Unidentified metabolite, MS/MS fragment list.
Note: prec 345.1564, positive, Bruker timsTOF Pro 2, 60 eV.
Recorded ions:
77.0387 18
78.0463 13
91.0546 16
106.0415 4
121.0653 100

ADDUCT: [M+H]+
FORMULA: C17H20N4O4
SMILES: COc1ccc(Cn2ccc(NC(=O)N3CCC(C(=O)O)C3)n2)cc1
